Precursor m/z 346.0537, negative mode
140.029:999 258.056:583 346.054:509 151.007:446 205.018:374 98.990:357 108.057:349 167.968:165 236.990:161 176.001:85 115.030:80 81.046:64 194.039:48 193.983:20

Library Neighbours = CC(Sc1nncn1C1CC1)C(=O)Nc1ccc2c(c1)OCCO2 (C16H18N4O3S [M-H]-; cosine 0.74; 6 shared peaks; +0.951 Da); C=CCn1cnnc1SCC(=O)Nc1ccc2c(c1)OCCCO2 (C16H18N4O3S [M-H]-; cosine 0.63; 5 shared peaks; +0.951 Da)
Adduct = [M-H]-
Formula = C15H14ClN5OS
Precursor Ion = C15H13ClN5OS-
Name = N-(3-chloro-4-cyanophenyl)-2-{[4-(prop-2-en-1-yl)-4H-1,2,4-triazol-3-yl]sulfanyl}propanamide
Smiles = C(=C)Cn1cnnc1SC(C)C(=O)Nc1ccc(C#N)c(Cl)c1
Instrument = Bruker timsTOF Pro 2
Collision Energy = stepped 20/40/60 eV
Ccs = 177.0
